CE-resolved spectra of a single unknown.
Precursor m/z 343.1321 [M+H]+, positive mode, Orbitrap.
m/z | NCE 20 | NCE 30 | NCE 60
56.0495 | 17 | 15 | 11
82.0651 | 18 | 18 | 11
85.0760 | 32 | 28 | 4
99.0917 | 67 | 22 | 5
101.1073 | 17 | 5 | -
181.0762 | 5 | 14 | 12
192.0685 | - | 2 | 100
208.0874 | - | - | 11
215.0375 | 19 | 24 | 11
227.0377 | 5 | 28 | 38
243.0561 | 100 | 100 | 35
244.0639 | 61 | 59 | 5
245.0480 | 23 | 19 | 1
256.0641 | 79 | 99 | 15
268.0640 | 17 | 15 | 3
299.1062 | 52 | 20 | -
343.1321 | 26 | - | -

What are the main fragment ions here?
299.1062 C16H16ClN4+, 268.0640 C15H11ClN3+, 256.0641 C14H11ClN3+, 244.0639 C13H11ClN3+, 227.0377 C13H8ClN2+, 215.0375 C12H8ClN2+, 208.0874 C13H10N3+, 192.0685 C13H8N2+
Which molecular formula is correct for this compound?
C18H19ClN4O
State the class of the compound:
Dibenzodiazepines
Proposed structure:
c1cccc2c1Nc1ccc(Cl)cc1N=C2N1CC[N+](C)([O-])CC1
What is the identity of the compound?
Clozapine N-oxide
